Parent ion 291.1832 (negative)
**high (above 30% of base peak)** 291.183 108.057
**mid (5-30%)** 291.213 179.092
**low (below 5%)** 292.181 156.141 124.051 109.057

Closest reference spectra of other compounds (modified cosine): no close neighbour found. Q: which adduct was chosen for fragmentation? [M-H]-. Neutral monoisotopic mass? 292.1899. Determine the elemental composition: C15H24N4O2. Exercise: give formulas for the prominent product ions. 179.092 C8H11N4O-; 108.057 C5H6N3-. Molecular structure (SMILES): Cc1nnccc1NC(=O)N(C)CC1(O)CCCCCC1. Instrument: Bruker timsTOF Pro 2. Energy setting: stepped 20/40/60 eV.
